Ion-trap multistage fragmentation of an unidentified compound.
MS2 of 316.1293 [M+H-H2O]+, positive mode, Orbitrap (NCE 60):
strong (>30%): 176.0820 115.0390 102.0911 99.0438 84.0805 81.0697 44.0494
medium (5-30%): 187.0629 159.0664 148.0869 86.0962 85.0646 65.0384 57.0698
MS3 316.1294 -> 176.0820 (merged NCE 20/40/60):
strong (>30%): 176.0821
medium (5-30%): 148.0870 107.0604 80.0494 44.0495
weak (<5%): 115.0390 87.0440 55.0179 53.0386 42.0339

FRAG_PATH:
C16H18N3O4+ -(C7H8O3)-> C9H10N3O+
1. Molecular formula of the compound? C16H19N3O5
2. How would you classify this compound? Pyrimidines and pyrimidine derivatives
3. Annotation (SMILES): COC1=Cc2c(nc3n(c2=O)C(C)C(=O)NC3(O)C(C)C)OC=C1
